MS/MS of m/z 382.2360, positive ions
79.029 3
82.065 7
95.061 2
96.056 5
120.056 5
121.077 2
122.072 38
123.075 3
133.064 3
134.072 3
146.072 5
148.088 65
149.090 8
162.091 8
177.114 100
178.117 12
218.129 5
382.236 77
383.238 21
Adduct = [M+H]+
Candidate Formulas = C20H27N7O (+2.7 ppm), C20H35N3S2 (+3.9 ppm), C19H37ClFNOS (+4.9 ppm), C15H27F4N7 (+6.1 ppm); 36 CHNOPSFCl formulas within 10 ppm
Formula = C20H27N7O
Fragments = 177.114 C9H13N4+, 162.091 C10H12NO+, 148.088 C8H10N3+, 122.072 C6H8N3+, 82.065 C5H8N+
Groups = amide, tertiary amine, pyridine, piperazine, pyrimidine
Smiles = C1CN(c2ncccn2)CCN1CCC(=O)N1CCN(c2ccccn2)CC1
Instrument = Bruker timsTOF Pro 2
Collision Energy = stepped 20/40/60 eV
Ccs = 198.7
